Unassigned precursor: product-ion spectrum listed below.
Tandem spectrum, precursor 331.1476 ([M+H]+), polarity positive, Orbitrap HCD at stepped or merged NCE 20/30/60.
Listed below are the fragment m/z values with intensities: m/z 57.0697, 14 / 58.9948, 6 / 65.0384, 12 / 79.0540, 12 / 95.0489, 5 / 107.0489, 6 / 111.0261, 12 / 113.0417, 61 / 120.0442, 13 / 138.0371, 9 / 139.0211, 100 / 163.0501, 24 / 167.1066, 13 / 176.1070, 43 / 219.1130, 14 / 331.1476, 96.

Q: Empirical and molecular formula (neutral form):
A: C18H22N2O2S
Q: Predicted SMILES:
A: CCCCOc1cccc(C=NNC(=O)c2csc(C)c2C)c1
Q: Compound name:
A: N'-(3-butoxybenzylidene)-4,5-dimethyl-3-thiophenecarbohydrazide
